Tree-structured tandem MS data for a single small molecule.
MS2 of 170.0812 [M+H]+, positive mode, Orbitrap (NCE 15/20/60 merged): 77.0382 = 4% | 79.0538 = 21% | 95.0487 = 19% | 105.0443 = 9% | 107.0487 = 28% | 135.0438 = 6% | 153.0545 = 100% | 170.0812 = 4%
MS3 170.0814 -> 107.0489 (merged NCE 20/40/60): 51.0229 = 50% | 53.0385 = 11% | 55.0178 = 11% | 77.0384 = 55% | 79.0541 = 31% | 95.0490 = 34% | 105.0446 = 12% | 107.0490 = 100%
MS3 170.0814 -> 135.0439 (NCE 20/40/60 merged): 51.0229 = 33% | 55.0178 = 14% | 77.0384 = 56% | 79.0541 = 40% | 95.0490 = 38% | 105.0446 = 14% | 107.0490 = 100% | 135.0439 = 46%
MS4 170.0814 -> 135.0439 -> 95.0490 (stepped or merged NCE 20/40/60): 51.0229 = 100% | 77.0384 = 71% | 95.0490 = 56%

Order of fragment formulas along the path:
C8H12NO3+ -(CH5NO2)-> C7H7O+
C8H12NO3+ -(H5NO)-> C8H7O2+ -(C2O)-> C6H7O+
What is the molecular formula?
C8H11NO3
Which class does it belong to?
Phenols
What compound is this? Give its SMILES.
NCCc1cc(O)c(O)c(O)c1
Title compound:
5-Hydroxydopamine
Known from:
Vachellia rigidula
